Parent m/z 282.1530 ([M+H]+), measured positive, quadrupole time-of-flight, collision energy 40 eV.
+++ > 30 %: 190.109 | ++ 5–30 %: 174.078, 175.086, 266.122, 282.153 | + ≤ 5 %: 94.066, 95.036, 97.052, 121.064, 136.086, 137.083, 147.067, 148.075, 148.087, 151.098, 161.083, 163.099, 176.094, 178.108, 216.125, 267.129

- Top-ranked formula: C13H17F2N5
- Rings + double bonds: 7
- SMILES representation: CC(C)c1cc(N2CC(CC(F)F)C2)n2ncnc2n1
